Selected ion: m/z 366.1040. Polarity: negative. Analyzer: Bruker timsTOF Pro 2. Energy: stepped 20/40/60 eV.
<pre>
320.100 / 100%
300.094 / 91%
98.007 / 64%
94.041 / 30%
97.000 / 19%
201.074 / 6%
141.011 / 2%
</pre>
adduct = [M+HCOO]-
formula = C14H16FN5OS
fragments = 320.100 C14H15FN5OS-; 98.007 C4H4NS-; 97.000 C4H3NS-; 94.041 C4H4N3-
neutral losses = CH2O2 (formic acid from the adduct) to 320.100
smiles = O=C(NCC1CC(F)CN1c1cccnn1)Nc1ccsc1
